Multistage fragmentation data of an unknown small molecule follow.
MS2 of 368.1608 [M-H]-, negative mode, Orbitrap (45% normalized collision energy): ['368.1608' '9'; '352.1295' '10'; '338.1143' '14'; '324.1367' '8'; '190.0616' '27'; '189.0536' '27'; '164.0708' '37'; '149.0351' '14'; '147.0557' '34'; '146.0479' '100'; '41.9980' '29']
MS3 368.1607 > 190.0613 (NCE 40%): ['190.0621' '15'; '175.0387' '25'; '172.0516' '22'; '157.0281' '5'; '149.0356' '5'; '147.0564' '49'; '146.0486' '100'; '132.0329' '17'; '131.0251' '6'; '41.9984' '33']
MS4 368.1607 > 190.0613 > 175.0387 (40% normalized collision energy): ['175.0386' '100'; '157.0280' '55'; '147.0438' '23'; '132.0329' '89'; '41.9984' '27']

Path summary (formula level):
C20H22N3O4- -(C11H14O2)-> C9H8N3O2- -(CH3)-> C8H5N3O2-
Q: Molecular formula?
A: C20H23N3O4
Q: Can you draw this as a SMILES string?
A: COc1cc(C)c(C(C)NC(=O)c2ccc3[nH]c(=O)n(C)c3c2)cc1OC
